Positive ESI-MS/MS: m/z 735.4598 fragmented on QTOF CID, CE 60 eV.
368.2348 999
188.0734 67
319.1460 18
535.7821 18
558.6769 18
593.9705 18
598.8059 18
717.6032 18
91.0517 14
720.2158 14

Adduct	[2M+H]+
Neutral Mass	367.2260
Formula	C22H29N3O2
Smiles	O=C(c1ccc(N2CCCC2=O)cc1)N1CCC2C(CCCN2C2CC2)C1
Name	1-[4-(1-cyclopropyl-decahydro-1,6-naphthyridine-6-carbonyl)phenyl]pyrrolidin-2-one
